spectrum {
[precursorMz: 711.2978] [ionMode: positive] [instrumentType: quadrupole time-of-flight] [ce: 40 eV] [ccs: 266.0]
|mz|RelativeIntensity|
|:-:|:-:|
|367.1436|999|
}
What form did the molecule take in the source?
[2M+Na]+
Based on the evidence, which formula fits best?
C19H21FN2O3
